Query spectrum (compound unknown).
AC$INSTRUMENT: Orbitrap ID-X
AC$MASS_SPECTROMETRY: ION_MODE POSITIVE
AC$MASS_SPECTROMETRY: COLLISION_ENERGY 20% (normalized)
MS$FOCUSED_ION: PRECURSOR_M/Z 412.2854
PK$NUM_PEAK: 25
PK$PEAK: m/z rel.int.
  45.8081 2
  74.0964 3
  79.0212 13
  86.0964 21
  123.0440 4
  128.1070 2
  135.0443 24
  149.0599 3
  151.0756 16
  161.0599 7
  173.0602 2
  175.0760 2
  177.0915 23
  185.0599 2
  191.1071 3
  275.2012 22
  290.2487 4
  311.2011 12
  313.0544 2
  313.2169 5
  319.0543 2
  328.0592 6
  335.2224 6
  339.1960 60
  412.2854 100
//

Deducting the [M+H]+ adduct from the precursor gives 412.2854 - 1.0073 = 411.2781 Da.
Formula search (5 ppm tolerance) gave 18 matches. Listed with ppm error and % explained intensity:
C19H37N7OS +0.2 ppm, 69%
C26H37NO3 +1.9 ppm, 87%
C21H38ClN5O +4.0 ppm, 65%
C20H38N5O2P +4.4 ppm, 86%
Equal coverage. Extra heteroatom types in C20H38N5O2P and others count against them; C26H37NO3 stands (+1.9 ppm, RDBE 9).
Fragment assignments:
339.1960 C22H27O3+, loss of C4H11N
313.2169 C21H29O2+, loss of C5H9NO
311.2011 C21H27O2+, loss of C5H11NO
177.0915 C11H13O2+, loss of C15H25NO
161.0599 C10H9O2+, loss of C16H29NO
135.0443 C8H7O2+, loss of C18H31NO
86.0964 C5H12N+, loss of C21H26O3
Structural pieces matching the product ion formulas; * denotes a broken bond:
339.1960 *C(=O)C=CC=CCCCCCCCCC=Cc1ccc2c(c1)OCO2
313.2169 *C=CC=CCCCCCCCCC=Cc1ccc2c(c1)OCO2
311.2011 *C=CC=CCCCCCCCCC=Cc1ccc2c(c1)OCO2
177.0915 *CCC=Cc1ccc2c(c1)OCO2
Compound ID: Brachystamide b; molecular formula C26H37NO3; SMILES CC(C)CNC(=O)C=CC=CCCCCCCCCC=Cc1ccc2c(c1)OCO2
Family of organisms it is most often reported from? Piperaceae
